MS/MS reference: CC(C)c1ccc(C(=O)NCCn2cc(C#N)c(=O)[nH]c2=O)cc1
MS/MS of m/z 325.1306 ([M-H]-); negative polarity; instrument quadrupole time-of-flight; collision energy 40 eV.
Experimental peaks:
≤ 5 %: 65.016 / 65.999 / 92.025 / 163.073 / 282.120 | 5–30 %: 163.077 / 190.086 | > 30 %: 136.015
Collision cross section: 188.8
